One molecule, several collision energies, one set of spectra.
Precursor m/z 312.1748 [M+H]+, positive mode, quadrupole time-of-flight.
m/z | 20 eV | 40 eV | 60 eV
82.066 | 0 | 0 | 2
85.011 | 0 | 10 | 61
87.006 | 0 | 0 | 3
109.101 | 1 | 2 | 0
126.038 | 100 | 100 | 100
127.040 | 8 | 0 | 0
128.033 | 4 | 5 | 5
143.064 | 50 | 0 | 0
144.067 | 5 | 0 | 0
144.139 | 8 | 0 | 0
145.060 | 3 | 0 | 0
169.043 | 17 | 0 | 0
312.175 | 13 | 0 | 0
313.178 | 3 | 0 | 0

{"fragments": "169.043 C7H9N2OS+, 143.064 C6H11N2S+, 126.038 C6H8NS+", "formula": "C15H25N3O2S", "smiles": "Cc1nc(C(C)NC(=O)NCC2CCOC2C(C)C)cs1"}
